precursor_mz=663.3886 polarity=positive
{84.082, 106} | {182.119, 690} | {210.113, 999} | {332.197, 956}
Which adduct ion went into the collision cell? [2M+H]+
Neutral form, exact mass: 331.1896
Chemical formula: C18H25N3O3
Fragmentation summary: 332.197 C18H26N3O3+; 210.113 C11H16NO3+; 182.119 C10H16NO2+; 84.082 C5H10N+
Class-specific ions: 84.082 = tetrahydropyridinium (piperidine type)
Please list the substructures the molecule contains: amide; pyridine; piperidine
Structure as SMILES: CN(Cc1ccncc1)C(=O)C1CCCCN1C(=O)C1CCCO1
Which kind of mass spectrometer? Bruker timsTOF Pro 2
CE: stepped 20/40/60 eV
Collision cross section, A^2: 256.1
